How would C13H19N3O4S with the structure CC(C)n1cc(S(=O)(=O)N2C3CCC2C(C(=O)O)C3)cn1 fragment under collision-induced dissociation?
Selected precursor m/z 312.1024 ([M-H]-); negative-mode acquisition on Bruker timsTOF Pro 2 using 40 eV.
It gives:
214.0658 | 100 / 109.0763 | 72 / 199.0544 | 26 / 140.0713 | 24 / 173.0386 | 23 / 241.1011 | 22 / 102.9727 | 20 / 232.1451 | 20
Ion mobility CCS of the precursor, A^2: 167.6
